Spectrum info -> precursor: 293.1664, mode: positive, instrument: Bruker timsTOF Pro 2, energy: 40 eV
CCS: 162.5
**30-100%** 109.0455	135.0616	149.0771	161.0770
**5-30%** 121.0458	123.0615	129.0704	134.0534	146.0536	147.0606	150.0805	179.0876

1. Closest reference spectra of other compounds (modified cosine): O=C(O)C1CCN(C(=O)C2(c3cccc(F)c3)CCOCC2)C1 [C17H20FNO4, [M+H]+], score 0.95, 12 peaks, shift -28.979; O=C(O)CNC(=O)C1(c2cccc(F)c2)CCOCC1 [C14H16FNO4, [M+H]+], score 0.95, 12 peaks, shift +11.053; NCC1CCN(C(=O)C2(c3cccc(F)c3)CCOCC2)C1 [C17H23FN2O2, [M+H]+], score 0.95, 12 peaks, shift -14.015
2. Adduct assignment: [M+H]+
3. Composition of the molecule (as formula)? C16H21FN2O2
4. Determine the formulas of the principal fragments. 161.0770 C11H10F+; 149.0771 C10H10F+; 135.0616 C9H8F+; 123.0615 C8H8F+; 109.0455 C7H6F+
5. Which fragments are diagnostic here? 109.0455 = fluorobenzyl
6. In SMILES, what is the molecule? NC1CCN(C(=O)C2(c3cccc(F)c3)CCOCC2)C1
7. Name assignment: (3S)-1-[4-(3-fluorophenyl)oxane-4-carbonyl]pyrrolidin-3-amine
